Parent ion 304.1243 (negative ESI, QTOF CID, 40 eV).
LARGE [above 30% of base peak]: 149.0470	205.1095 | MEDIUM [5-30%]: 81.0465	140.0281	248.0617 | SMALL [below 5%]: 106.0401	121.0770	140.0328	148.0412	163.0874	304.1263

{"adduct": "[M-H]-", "formula": "C14H19N5OS", "smiles": "n1nc(C2CC2)sc1NC(=O)c1cnn(C(C)(C)C)c1C", "name": "1-tert-butyl-N-(5-cyclopropyl-1,3,4-thiadiazol-2-yl)-5-methyl-1H-pyrazole-4-carboxamide"}
